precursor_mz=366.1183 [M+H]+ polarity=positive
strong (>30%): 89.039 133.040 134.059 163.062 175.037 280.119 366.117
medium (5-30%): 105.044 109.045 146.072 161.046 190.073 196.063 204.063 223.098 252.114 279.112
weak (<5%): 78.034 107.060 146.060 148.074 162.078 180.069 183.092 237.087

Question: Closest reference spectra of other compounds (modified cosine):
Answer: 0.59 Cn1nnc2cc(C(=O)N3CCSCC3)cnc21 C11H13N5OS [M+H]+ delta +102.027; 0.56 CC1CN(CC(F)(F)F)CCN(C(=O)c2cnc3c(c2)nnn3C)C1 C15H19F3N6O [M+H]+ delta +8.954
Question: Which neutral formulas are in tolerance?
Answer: C17H18F2N3O2P (+1.5 ppm), C16H14F3N5O2 (+2.9 ppm), C12H20ClF4N3O3 (-5.2 ppm), C15H24FNO4S2 (-5.6 ppm), C15H20N5O2PS (+9.6 ppm); 102 CHNOPSFCl formulas within 10 ppm
Question: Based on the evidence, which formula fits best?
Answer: C16H14F3N5O2
Question: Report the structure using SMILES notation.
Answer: CN(Cc1ccc(OC(F)(F)F)cc1)C(=O)c1cnc2c(c1)nnn2C
Question: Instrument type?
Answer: Bruker timsTOF Pro 2
Question: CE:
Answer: 40 eV
Question: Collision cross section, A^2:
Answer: 175.3
